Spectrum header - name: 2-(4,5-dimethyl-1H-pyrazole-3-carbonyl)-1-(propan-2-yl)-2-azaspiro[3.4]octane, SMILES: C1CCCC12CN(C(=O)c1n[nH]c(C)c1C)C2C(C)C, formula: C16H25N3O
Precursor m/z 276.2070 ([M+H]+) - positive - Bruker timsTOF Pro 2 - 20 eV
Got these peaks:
No. & peak_mz & RelativeIntensity \\
1 & 81.070 & 4 \\
2 & 95.086 & 4 \\
3 & 123.056 & 100 \\
4 & 137.133 & 5 \\
5 & 140.082 & 23 \\
6 & 152.082 & 49 \\
7 & 154.159 & 2 \\
8 & 276.208 & 29 \\
CCS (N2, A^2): 165.4
